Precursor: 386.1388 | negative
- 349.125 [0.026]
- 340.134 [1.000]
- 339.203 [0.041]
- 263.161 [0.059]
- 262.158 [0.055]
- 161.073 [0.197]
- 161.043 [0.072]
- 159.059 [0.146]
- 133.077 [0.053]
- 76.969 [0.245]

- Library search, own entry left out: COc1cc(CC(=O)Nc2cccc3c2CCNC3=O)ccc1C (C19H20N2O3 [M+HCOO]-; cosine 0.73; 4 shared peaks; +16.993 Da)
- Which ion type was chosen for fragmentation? [M+HCOO]-
- Formula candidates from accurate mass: C15H23N3O4S (-1.0 ppm), C12H21F6NO3 (-5.8 ppm), C10H20F5N3O4 (+9.4 ppm); 54 CHNOPSFCl formulas within 10 ppm
- Neutral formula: C15H23N3O4S
- Write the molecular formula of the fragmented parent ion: C16H24N3O6S-
- Observed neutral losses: CH2O2 (formic acid from the adduct) to 340.134
- Which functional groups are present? methoxy; aniline nitrogen; sulfonamide; urea; benzene ring; pyrrolidine
- Candidate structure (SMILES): COC1CCN(C(=O)NCc2cccc(N(C)S(C)(=O)=O)c2)C1
- Instrument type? Bruker timsTOF Pro 2
- Which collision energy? 20/40/60 eV combined
- CCS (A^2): 199.4
